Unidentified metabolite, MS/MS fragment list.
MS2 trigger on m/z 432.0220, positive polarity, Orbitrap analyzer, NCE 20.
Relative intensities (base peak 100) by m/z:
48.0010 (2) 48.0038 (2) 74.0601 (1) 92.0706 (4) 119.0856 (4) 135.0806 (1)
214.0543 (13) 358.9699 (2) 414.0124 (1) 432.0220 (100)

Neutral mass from [M+H]+: 432.0220 - 1.0073 = 431.0147 Da.
Elemental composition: C15H15FIN3O3, +1.2 ppm, RDBE 9.
The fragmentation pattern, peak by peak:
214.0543 C12H7FN2O+, loss of C3H9INO2
92.0706 C3H10NO2+, loss of C12H6FIN2O
Structural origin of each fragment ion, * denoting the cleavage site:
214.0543 *C(=O)c1ccncc1Nc1ccc(*)cc1F
92.0706 *NCC(O)CO
This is Pimasertib (C15H15FIN3O3): O=C(NCC(O)CO)c1ccncc1Nc1ccc(I)cc1F
Stereo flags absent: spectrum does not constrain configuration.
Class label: Pyridinecarboxylic acids and derivatives
